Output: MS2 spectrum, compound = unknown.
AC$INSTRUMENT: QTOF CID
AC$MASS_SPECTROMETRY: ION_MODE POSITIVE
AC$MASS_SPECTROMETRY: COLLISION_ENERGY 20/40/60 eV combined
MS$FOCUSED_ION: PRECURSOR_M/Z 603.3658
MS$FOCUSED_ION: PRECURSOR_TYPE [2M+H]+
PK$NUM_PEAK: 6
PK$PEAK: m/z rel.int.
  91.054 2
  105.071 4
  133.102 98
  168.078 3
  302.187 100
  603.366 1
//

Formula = C17H23N3O2
Groups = lactam; tertiary amine; benzene ring; piperazine
Smiles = CCCc1cccc(CN2CCN3C(=O)C(=O)NCC3C2)c1
